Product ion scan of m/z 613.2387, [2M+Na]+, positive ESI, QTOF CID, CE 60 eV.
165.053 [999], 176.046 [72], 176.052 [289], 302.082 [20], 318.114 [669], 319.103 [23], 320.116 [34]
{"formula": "C15H21NO3S", "fragments": "318.114 C15H21NNaO3S+; 176.052 C10H10NS+; 165.053 C7H10NaO3+", "smiles": "c1ccsc1C1CCCN1C(=O)CC(C)(C)CC(=O)O"}
